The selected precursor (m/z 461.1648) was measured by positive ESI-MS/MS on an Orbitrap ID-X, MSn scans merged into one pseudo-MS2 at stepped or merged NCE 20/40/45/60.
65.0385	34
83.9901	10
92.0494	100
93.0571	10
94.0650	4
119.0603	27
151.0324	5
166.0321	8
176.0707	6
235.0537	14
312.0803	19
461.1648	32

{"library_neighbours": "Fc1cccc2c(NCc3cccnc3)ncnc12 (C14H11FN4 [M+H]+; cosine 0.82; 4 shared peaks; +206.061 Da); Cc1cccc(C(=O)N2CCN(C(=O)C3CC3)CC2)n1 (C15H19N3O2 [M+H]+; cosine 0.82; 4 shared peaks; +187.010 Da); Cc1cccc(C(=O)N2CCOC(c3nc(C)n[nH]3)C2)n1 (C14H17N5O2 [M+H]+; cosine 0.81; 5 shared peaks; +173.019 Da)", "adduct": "[M+H]+", "neutral_mass": "460.1569", "formula": "C25H24N4O3S", "fragments": "119.0603 C7H7N2+, 92.0494 C6H6N+, 65.0385 C5H5+", "smiles": "COc1ccc(N2C(=O)C(CC(=O)Nc3cccc(C)c3)N(Cc3ccncc3)C2=S)cc1"}
